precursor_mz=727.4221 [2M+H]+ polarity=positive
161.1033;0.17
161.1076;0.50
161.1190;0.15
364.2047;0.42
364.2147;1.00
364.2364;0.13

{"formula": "C21H25N5O", "smiles": "OCCn1nc(-c2ccccc2)cc1NCc1ccc(N2CCCC2)nc1", "instrument": "Bruker timsTOF Pro 2", "collision_energy": "40 eV", "ccs": "263.9"}
